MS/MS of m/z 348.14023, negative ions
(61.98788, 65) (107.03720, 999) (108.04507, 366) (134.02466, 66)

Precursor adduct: [M-H]-. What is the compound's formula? C22H20FNO2. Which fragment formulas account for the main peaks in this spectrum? 134.02466 C7H4NO2-; 108.04507 C6H6NO-; 107.03720 C6H5NO-. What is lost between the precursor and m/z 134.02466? C15H15F. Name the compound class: Benzenoids > Benzene and substituted derivatives > Biphenyls and derivatives. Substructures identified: amide; phenol; benzene ring; aryl fluoride. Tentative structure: O=C(CCCc1ccc(-c2ccccc2F)cc1)Nc1ccc(O)cc1. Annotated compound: CMPD1. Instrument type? Orbitrap ID-X. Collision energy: NCE 60.
